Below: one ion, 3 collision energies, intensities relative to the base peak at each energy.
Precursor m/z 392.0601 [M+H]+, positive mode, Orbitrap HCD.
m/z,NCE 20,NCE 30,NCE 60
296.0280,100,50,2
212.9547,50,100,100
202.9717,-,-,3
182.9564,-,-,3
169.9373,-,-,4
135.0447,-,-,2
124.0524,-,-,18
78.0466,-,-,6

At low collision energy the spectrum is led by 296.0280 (C13H15BrNO2+); at high energy, 212.9547 (C8H6BrO2+) takes over.
{"fragments": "296.0280 C13H15BrNO2+; 212.9547 C8H6BrO2+", "formula": "C17H18BrN3O3", "smiles": "COc1ccc(Br)c(C(=O)N2CCCC(Oc3ccncn3)C2)c1"}
